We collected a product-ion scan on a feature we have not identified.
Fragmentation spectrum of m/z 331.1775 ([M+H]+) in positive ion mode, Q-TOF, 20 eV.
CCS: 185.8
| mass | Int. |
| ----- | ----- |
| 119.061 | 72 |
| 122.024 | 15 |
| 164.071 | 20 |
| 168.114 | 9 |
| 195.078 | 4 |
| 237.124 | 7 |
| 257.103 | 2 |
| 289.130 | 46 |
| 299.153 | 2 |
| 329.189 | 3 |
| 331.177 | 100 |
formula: C17H22N4O3
smiles: COC1CC(c2ncc[nH]2)N(C(=O)c2ccc(OC(C)C)nc2)C1
